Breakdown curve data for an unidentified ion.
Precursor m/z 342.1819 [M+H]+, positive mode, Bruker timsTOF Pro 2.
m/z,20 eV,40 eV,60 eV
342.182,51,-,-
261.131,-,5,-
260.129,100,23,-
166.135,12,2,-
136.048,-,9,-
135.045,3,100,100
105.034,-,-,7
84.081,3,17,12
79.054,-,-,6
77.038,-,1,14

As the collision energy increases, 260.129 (C15H18NO3+) gives way to 135.045 (C8H7O2+) as the dominant ion.
Fragments: 260.129 C15H18NO3+; 166.135 C9H16N3+; 135.045 C8H7O2+; 84.081 C5H10N+; 77.038 C6H5+
Formula: C19H23N3O3
Name: 3-(1,3-dioxaindan-5-yl)-1-{2-[(4-methyl-1H-pyrazol-1-yl)methyl]pyrrolidin-1-yl}propan-1-one
Smiles: Cc1cnn(CC2CCCN2C(=O)CCc2ccc3c(c2)OCO3)c1
